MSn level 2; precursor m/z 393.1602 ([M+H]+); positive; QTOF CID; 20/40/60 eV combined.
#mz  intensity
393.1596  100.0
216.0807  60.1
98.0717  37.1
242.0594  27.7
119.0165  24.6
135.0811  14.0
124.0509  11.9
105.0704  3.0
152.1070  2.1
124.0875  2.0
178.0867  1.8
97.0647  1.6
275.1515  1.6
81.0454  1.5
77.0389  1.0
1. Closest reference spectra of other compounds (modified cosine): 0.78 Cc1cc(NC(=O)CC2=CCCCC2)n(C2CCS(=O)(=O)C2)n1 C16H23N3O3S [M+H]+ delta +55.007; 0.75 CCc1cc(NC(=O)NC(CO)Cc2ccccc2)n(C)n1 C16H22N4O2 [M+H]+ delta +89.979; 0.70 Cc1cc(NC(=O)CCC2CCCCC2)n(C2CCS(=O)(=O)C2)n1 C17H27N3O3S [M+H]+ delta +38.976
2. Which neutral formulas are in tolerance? C11H21F5N8S (-0.2 ppm), C11H24N10O2S2 (+1.0 ppm), C23H21FN2O3 (-1.8 ppm), C18H24N4O4S (+2.8 ppm), C17H29ClF4OS (-8.8 ppm); 132 CHNOPSFCl formulas within 10 ppm
3. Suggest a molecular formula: C18H24N4O4S
4. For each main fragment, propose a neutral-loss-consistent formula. 242.0594 C9H12N3O3S+; 119.0165 C4H7O2S+; 98.0717 C4H8N3+
5. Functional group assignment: sulfone, methoxy, urea, benzene ring, pyrazole
6. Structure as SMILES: COc1ccc(CCNC(=O)Nc2cc(C)nn2C2CCS(=O)(=O)C2)cc1
